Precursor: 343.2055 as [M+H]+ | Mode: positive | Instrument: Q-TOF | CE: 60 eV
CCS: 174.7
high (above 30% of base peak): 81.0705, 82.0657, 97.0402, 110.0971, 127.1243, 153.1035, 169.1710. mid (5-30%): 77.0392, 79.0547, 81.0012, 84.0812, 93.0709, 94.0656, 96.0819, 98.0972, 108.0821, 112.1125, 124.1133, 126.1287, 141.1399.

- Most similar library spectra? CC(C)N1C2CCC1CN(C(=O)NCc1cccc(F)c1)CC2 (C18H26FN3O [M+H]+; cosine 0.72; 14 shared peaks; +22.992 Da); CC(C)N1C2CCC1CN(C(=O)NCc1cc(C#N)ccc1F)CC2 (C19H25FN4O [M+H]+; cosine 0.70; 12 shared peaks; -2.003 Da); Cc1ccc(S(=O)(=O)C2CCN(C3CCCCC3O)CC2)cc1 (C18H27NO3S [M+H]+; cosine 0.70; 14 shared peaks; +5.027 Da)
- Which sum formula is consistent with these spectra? C17H30N2O3S
- Can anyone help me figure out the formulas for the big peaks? 169.1710 C10H21N2+, 153.1035 C8H13N2O+, 127.1243 C7H15N2+, 126.1287 C8H16N+, 110.0971 C7H12N+, 98.0972 C6H12N+, 82.0657 C5H8N+, 81.0705 C6H9+
- Which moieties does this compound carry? amide, sulfone, tertiary amine, pyrrolidine
- Deduced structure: CC(C)N1C2CCC1CN(C(=O)CC1(CS(C)(=O)=O)CC1)CC2
